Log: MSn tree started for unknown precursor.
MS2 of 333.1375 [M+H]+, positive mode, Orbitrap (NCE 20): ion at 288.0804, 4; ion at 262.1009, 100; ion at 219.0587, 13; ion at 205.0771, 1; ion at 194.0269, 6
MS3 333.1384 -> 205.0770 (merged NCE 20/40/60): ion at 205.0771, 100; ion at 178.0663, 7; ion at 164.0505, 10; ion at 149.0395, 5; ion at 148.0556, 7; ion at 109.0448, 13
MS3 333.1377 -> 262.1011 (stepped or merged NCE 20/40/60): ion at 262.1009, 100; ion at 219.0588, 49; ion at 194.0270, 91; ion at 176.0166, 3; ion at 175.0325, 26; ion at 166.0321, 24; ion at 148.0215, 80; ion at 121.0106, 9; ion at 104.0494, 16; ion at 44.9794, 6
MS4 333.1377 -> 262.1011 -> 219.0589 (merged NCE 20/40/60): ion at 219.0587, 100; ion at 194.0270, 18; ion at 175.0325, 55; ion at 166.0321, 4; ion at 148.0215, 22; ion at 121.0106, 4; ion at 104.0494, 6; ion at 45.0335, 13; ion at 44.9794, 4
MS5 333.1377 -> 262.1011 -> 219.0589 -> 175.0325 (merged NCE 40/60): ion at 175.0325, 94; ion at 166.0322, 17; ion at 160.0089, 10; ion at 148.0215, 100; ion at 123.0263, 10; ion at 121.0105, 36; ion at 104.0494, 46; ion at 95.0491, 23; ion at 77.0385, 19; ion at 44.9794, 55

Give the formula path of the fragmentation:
C16H21N4O2S+ -(C3H5NO)-> C13H16N3OS+ -(C2H5N)-> C11H11N2OS+ -(C2H4O)-> C9H7N2S+
1. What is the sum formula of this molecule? C16H20N4O2S
2. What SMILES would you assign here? CCNC(=O)N1CCN(C(=O)c2nsc3ccc(C)cc23)CC1
